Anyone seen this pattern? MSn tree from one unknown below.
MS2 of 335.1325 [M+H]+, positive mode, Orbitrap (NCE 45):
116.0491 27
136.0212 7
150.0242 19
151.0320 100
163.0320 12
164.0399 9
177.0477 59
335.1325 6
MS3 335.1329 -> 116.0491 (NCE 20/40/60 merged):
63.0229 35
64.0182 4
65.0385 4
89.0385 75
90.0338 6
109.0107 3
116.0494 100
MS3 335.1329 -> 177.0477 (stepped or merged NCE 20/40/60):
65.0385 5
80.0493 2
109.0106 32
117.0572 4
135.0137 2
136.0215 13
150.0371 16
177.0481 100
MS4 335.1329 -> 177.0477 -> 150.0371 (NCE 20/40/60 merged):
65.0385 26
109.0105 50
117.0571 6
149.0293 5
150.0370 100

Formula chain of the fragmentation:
C19H19N4S+ -(C11H13N3S)-> C8H6N+
C19H19N4S+ -(C10H10N2)-> C9H9N2S+ -(CHN)-> C8H8NS+
- Which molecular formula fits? C19H18N4S
- Deduced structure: N#Cc1ccc(CN2CCN(c3nc4ccccc4s3)CC2)cc1
